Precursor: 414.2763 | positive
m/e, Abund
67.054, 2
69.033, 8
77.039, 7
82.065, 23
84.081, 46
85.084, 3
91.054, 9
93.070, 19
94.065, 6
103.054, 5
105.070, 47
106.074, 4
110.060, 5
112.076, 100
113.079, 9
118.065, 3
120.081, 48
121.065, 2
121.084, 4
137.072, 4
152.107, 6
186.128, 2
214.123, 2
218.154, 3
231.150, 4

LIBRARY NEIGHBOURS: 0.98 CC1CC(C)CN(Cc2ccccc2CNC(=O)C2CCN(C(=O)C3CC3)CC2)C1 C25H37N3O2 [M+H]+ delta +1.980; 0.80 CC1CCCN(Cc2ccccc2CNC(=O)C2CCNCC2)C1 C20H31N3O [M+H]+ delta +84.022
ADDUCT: [M+H]+
FORMULA: C24H35N3O3
DIAGNOSTIC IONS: 91.054 = benzyl/tropylium; 84.081 = tetrahydropyridinium (piperidine type); 77.039 = phenyl
SMILES: CC1CN(Cc2ccccc2CNC(=O)C2CCN(C(=O)C3CC3)CC2)CC(C)O1
INSTRUMENT: Bruker timsTOF Pro 2
COLLISION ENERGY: 60 eV
CCS: 197.7
